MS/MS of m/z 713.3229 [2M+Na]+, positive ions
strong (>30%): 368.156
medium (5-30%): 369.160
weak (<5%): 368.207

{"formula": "C16H22F3N3O2", "instrument": "Bruker timsTOF Pro 2", "collision_energy": "20 eV", "ccs": "253.6"}
